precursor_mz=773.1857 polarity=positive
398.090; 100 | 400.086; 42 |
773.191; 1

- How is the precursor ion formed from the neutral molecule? [2M+Na]+
- State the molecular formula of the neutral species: C18H18ClN3O4
- Parent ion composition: C36H36Cl2N6NaO8+
- Degree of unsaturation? 11
- Which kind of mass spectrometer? Bruker timsTOF Pro 2
- CE: 20 eV
- Collision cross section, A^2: 266.6
